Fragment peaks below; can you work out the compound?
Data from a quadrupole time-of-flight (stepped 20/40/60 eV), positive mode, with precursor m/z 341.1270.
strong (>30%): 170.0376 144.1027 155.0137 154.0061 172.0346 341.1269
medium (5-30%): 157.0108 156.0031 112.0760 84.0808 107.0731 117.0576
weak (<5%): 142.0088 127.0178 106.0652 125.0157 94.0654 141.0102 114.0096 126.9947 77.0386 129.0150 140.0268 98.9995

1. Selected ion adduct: [M+H]+
2. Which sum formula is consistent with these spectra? C16H21ClN2O4
3. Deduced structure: COC(=O)C1CCN(C(=O)CNc2cc(Cl)ccc2OC)CC1
